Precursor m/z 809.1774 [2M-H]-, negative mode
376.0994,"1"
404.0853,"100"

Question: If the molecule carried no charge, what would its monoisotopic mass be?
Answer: 405.0936
Question: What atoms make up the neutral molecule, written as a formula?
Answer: C19H14F3N3O4
Question: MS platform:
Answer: Bruker timsTOF Pro 2
Question: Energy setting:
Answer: 60 eV
Question: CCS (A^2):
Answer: 279.1
